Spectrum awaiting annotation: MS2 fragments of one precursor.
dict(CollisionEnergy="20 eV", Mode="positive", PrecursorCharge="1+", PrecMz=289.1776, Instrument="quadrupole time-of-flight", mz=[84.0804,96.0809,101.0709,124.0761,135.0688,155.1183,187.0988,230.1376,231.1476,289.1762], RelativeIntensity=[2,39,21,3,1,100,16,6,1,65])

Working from [M+H]+: M = 289.1776 - 1.0073 = 288.1703 Da.
How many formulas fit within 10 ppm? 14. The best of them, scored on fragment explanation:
C14H20N6O +1.6 ppm, 100%
C11H21FN6O2 -2.4 ppm, 97%
C12H25N4O2P -4.1 ppm, 97%
C13H25ClN4O -4.7 ppm, 97%
Looks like C14H20N6O is the answer: fragments fit, +1.6 ppm, RDBE 8.
Explained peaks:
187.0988 C10H11N4+, loss of C4H10N2O
155.1183 C8H15N2O+, loss of C6H6N4
124.0761 C7H10NO+, loss of C7H11N5
101.0709 C4H9N2O+, loss of C10H12N4
96.0809 C6H10N+, loss of C8H11N5O
Fragment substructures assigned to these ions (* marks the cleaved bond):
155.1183 *C1CCN(CC(=O)NC)CC1
124.0761 *C(=O)CN1CCC(*)CC1
96.0809 *CN1CCC(*)CC1
Candidate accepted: n1c(NC2CCN(CC(=O)NC)CC2)ccc(C#N)c1N, C14H20N6O.
